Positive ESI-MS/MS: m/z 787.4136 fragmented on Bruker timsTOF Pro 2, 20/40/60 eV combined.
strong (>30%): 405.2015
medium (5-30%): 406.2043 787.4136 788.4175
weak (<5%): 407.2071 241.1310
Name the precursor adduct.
[2M+Na]+
Exact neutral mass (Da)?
382.2117
Which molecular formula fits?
C20H26N6O2
Can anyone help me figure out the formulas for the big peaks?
405.2015 C20H26N6NaO2+; 241.1310 C13H18N2NaO+
What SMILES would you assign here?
O=C(Nc1ccc(C(=O)N2CCCCCC2)cc1)NC1CCCn2ncnc21
